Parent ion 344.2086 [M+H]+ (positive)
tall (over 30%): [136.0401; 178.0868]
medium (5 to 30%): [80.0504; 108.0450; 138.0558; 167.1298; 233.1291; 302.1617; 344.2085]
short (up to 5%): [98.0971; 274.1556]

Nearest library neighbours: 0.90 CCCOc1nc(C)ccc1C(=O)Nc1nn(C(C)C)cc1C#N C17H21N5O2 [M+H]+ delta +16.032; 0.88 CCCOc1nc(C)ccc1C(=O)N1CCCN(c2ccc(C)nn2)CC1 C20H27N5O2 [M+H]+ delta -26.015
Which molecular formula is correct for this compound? C18H25N5O2
Annotated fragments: 178.0868 C10H12NO2+, 136.0401 C7H6NO2+, 108.0450 C6H6NO+
Degrees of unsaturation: 9
Connectivity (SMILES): O=C(c1ccc(C)nc1OCCC)N1CCCC(Cn2ccnn2)C1
Instrument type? Bruker timsTOF Pro 2
Which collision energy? stepped 20/40/60 eV
CCS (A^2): 175.6
